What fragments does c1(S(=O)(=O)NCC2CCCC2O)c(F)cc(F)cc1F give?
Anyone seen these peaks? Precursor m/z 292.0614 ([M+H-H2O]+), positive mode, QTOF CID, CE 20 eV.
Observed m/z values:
FAINT (0-5%) at m/z 96.081 [C6H10N+]; 147.006; 211.999 [C6H5F3NO2S+].
MODERATE (5-30%) at m/z 79.055; 81.071 [C6H9+]; 292.062 [C12H13F3NO2S+].
INTENSE (30-100%) at m/z 194.973 [C6H2F3O2S+]; 223.999 [C7H5F3NO2S+].
